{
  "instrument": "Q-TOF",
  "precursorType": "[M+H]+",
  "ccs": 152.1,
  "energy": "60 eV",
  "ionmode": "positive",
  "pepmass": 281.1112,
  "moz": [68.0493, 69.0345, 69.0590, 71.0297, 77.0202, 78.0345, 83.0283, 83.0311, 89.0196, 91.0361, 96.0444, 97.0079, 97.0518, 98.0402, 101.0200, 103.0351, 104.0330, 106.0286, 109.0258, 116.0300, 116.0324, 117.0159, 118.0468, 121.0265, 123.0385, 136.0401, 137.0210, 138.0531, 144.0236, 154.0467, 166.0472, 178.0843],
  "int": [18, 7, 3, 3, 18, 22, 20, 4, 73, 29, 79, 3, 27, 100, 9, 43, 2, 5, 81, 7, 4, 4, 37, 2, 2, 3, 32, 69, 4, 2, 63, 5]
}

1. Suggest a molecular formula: C11H15F3N2O3
2. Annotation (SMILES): CC1(C(=O)N2CC(C(N)=O)C(C(F)(F)F)C2)COC1
